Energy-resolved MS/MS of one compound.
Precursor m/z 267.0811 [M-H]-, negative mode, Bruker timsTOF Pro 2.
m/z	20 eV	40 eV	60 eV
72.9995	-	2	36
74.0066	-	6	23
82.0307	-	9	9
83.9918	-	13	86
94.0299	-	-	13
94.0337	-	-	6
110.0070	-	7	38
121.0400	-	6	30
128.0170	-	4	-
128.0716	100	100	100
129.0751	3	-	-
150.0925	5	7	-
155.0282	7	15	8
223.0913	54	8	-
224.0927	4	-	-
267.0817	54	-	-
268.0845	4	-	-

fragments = 223.0913 C11H15N2OS-; 155.0282 C6H7N2OS-; 128.0716 C6H10NO2-; 110.0070 C5H4NS-; 94.0299 C5H4NO-; 83.9918 C3H2NS-
formula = C12H16N2O3S
smiles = O=C(O)C1CCCN(C(=O)CCc2nccs2)C1
